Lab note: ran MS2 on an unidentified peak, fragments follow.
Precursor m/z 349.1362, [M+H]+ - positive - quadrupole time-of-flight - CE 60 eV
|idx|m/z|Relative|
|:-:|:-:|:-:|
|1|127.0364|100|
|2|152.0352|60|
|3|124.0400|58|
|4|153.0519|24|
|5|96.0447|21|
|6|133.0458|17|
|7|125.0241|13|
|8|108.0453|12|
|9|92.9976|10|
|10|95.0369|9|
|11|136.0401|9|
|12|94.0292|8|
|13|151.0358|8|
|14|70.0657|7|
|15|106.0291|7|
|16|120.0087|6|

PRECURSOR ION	C18H19F2N2O3+
FRAGMENTS	153.0519 C9H7F2+, 152.0352 C7H6NO3+, 127.0364 C7H5F2+
FORMULA	C18H18F2N2O3
RDBE	10
SMILES	COc1cc(=O)[nH]cc1C(=O)N1CCCC1Cc1cc(F)ccc1F
